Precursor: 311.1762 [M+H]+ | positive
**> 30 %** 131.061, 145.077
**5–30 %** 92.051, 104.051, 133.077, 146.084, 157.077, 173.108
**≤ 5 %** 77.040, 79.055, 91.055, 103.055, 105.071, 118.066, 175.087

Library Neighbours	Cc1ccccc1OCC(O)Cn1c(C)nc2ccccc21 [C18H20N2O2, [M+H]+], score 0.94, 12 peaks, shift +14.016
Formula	C19H22N2O2
Fragments	146.084 C9H10N2+; 145.077 C9H9N2+; 131.061 C8H7N2+
Rdbe	10
Smiles	Cc1cc(C)ccc1OCC(O)Cn1c(C)nc2ccccc21
Name	1-(2,4-dimethylphenoxy)-3-(2-methyl-1H-1,3-benzodiazol-1-yl)propan-2-ol
Instrument	Bruker timsTOF Pro 2
Collision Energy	60 eV
Ccs	178.2
